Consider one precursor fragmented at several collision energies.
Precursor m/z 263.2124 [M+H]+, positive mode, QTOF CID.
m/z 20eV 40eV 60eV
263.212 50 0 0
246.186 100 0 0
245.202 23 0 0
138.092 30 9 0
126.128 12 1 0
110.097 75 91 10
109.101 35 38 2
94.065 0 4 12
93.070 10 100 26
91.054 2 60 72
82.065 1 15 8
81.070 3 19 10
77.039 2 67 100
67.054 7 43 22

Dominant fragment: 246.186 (C16H24NO+) at low energy, 77.039 (C6H5+) at high energy.
Question: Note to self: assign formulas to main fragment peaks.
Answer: 246.186 C16H24NO+, 245.202 C16H25N2+, 138.092 C8H12NO+, 126.128 C8H16N+, 110.097 C7H12N+, 109.101 C8H13+, 94.065 C6H8N+, 93.070 C7H9+
Question: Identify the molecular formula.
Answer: C16H26N2O
Question: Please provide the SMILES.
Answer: NC1(C(=O)NC2CC3CCCCC32)CC2(CCC2)C1
Question: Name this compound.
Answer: rac-2-amino-N-[(1R,6R,7S)-bicyclo[4.2.0]octan-7-yl]spiro[3.3]heptane-2-carboxamide
